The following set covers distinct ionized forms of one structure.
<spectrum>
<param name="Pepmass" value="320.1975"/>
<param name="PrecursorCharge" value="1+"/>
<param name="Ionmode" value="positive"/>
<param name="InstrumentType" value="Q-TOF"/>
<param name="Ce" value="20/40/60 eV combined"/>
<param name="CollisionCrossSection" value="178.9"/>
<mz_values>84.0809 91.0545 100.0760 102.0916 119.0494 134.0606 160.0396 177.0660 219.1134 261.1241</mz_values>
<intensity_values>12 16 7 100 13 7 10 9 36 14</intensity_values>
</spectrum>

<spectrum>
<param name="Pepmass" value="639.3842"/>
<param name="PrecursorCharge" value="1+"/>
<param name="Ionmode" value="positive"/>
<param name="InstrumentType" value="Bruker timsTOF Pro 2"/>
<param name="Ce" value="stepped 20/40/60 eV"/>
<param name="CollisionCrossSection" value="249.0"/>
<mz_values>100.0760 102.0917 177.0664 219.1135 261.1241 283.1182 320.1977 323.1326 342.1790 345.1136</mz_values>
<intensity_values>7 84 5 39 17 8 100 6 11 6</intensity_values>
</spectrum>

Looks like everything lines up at 319.1902 from 320.1975 as [M+H]+, 319.1885 from 639.3842 as [2M+H]+ neutral.
formula: C17H25N3O3
fragments: from the [M+H]+ precursor, 261.1241 C14H17N2O3+, 219.1134 C12H15N2O2+, 119.0494 C8H7O+, 102.0916 C5H12NO+, 91.0545 C7H7+
name: 2-methyl-N-({3-[(propan-2-yl)carbamoyl]phenyl}methyl)morpholine-4-carboxamide
smiles: CC(C)NC(=O)c1cccc(CNC(=O)N2CCOC(C)C2)c1
